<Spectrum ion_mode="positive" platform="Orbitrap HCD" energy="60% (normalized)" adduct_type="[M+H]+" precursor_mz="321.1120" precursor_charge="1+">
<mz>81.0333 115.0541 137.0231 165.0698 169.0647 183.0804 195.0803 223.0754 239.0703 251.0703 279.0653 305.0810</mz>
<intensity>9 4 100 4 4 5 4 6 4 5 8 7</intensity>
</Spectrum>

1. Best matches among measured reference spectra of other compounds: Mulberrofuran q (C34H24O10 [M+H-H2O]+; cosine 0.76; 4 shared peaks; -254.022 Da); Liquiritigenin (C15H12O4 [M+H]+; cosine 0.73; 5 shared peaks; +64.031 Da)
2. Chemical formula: C20H16O4
3. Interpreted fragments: 305.0810 C19H13O4+, 279.0653 C17H11O4+, 81.0333 C5H5O+
4. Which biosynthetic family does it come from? Shikimates and Phenylpropanoids / Isoflavonoids / Isoflavones
5. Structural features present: phenol; benzene ring
6. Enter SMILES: CC1(C)C=Cc2cc(-c3coc4cc(O)ccc4c3=O)ccc2O1
7. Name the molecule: Corylin
8. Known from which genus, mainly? Cullen
